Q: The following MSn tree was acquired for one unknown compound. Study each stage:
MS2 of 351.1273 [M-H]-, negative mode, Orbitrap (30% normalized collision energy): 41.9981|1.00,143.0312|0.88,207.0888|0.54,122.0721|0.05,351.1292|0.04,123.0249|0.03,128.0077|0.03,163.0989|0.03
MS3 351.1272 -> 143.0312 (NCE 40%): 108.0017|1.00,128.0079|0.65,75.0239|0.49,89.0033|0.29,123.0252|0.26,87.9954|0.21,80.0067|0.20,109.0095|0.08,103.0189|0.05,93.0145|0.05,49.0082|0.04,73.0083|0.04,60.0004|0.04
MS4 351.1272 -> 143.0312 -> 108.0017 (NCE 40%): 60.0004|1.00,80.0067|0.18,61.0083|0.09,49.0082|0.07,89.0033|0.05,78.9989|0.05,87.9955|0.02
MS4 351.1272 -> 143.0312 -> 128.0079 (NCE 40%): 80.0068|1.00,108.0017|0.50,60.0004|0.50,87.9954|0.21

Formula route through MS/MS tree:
C16H17F2N4O3- -(C9H12N4O2)-> C7H5F2O- -(CH4F)-> C6HFO-
C16H17F2N4O3- -(C9H12N4O2)-> C7H5F2O- -(CH3)-> C6H2F2O-
Q: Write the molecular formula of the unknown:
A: C16H18F2N4O3
Q: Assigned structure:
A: COc1ccc(F)c(C(=O)NCC2CCC(c3n[nH]c(C)n3)O2)c1F
